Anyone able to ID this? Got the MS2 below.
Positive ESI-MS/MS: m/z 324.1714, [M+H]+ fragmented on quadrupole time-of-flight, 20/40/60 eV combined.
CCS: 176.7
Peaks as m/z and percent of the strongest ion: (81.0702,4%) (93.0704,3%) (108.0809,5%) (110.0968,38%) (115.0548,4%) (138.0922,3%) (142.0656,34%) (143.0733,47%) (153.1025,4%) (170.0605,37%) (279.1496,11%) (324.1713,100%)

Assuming [M+H]+, subtracting the adduct gives 324.1714 - 1.0073 = 323.1641 Da for the neutral.
Neutral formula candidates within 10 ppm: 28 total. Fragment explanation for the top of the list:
C10H23FN7O2P +2.0 ppm, 100%
C19H21N3O2 +2.3 ppm, 100%
C9H22FN9OS -3.3 ppm, 92%
C9H19F2N9O2 +3.5 ppm, 98%
C12H18FN9O +7.1 ppm, 94%
Rather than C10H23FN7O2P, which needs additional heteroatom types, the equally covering C19H21N3O2 is selected (+2.3 ppm, RDBE 11).
Sub-formulas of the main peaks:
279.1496 C18H19N2O+, loss of formamide (or NH3 + CO) (CH3NO)
170.0605 C11H8NO+, loss of C8H14N2O
143.0733 C10H9N+, loss of C9H13N2O2
142.0656 C10H8N+, loss of C9H14N2O2
110.0968 C7H12N+, loss of C12H10N2O2
Which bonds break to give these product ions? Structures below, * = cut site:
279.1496 *C12CCCC1CN(C(=O)Cc1cccc3ncccc13)C2
170.0605 *C(=O)Cc1cccc2ncccc12
143.0733 *Cc1cccc2ncccc12
142.0656 *Cc1cccc2ncccc12
Pretty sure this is rac-(3aR,6aR)-2-[2-(quinolin-5-yl)acetyl]-octahydrocyclopenta[c]pyrrole-3a-carboxamide, C19H21N3O2, SMILES NC(=O)C12CCCC1CN(C(=O)Cc1cccc3ncccc13)C2.
